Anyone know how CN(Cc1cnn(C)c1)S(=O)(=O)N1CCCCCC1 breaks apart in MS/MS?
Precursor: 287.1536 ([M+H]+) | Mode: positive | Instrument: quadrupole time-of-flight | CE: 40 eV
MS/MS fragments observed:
(68.0501 27) C4H6N+
(70.0656 47) C4H8N+
(83.0608 54) C4H7N2+
(95.0609 449) C5H7N2+
(96.0815 42) C6H10N+
(97.0765 42) C5H9N2+
(98.0969 245) C6H12N+
(108.0119 93) C2H6NO2S+
(110.0717 122) C5H8N3+
(124.0872 999) C6H10N3+
(162.0589 181) C6H12NO2S+
(205.1010 60) C8H17N2O2S+
CCS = 169.7
